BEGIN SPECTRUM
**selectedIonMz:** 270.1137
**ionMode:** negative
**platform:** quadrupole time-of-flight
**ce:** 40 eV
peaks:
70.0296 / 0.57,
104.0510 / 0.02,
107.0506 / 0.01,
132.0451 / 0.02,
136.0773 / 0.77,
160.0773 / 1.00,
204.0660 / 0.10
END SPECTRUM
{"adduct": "[M-H]-", "neutral_mass": "271.1208", "precursor_ion": "C16H16NO3-", "formula": "C16H17NO3", "rdbe": "9", "groups": "carboxylic acid; amide; benzene ring", "name": "3-[({bicyclo[2.2.1]hept-5-en-2-yl}formamido)methyl]benzoic acid", "smiles": "O=C(O)c1cccc(CNC(=O)C2CC3C=CC2C3)c1"}
